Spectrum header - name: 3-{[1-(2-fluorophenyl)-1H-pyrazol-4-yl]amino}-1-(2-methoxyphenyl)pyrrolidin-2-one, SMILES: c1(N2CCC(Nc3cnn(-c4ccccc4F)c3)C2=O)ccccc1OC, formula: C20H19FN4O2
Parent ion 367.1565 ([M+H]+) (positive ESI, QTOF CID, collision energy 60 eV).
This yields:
- 77.0392 15
- 80.0497 13 [C5H6N+]
- 83.0606 9 [C4H7N2+]
- 95.0295 29 [C6H4F+]
- 95.0610 26
- 102.0341 10 [C7H4N+]
- 109.0457 30 [C7H6F+]
- 116.0500 9 [C8H6N+]
- 120.0447 100 [C7H6NO+]
- 121.0521 81
- 122.0404 70
- 124.0563 10
- 135.0482 14
- 136.0559 18
- 136.0761 32 [C8H10NO+]
- 143.0606 8 [C9H7N2+]
- 148.0562 15
- 160.0757 16 [C10H10NO+]
- 163.0670 28 [C9H8FN2+]
- 190.0792 9 [C10H9FN3+]
